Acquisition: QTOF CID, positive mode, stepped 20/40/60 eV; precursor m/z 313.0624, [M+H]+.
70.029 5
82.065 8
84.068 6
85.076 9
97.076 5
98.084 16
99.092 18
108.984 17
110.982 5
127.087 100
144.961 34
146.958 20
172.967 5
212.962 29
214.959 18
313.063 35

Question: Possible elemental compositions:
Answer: C9H14F5O4P (+0.4 ppm), C9H17N2O6PS (+2.0 ppm), C13H14Cl2N4O (+2.1 ppm); 79 CHNOPSFCl formulas within 10 ppm
Question: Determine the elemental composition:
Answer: C13H14Cl2N4O
Question: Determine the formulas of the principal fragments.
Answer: 212.962 C8H3Cl2N2O+, 144.961 C6H3Cl2+, 108.984 C6H2Cl+, 99.092 C5H11N2+, 98.084 C5H10N2+, 85.076 C4H9N2+, 84.068 C4H8N2+, 82.065 C5H8N+
Question: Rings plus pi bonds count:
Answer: 8
Question: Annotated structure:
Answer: CN1CCN(c2nc(-c3cc(Cl)cc(Cl)c3)no2)CC1
